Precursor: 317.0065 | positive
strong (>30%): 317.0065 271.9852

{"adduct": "[M+H]+", "formula": "C10H13BrN4OS", "fragments": "271.9852 C9H11BrN3S+", "smiles": "CSc1ncc(Br)c(N2CCCC2C(N)=O)n1", "instrument": "Orbitrap ID-X", "collision_energy": "20% (normalized)"}
